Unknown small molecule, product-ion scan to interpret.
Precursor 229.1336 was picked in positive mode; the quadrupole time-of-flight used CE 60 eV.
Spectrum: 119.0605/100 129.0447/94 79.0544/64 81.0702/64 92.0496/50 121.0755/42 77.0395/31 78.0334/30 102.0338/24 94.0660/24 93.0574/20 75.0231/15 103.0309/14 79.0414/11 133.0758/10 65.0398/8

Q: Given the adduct [M+H-NH3]+, what is the neutral mass? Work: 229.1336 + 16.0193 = 245.1529 Da.
How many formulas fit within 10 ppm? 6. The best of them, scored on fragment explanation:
C14H19N3O +0.2 ppm, 98%
C11H20FN3O2 -4.4 ppm, 60%
C12H24NO2P -6.5 ppm, 62%
C7H16FN9 +6.5 ppm, 94%
Formula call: C14H19N3O | +0.2 ppm | RDBE 7
Explained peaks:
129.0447 C8H5N2+, loss of C6H12O
121.0755 C7H9N2+, loss of C7H8O
119.0605 C7H7N2+, loss of C7H10O
92.0496 C6H6N+, loss of C8H11NO
81.0702 C6H9+, loss of C8H8N2O
79.0544 C6H7+, loss of C8H10N2O
77.0395 C6H5+, loss of C8H12N2O
Substructure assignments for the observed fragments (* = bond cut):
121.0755 *N1CCc2ccncc21
119.0605 *N1CCc2ccncc21
92.0496 *Cc1ccncc1*
81.0702 *C1CCCC(*)C1
Taken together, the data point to NC1CCCC(C(=O)N2CCc3ccncc32)C1 (C14H19N3O).
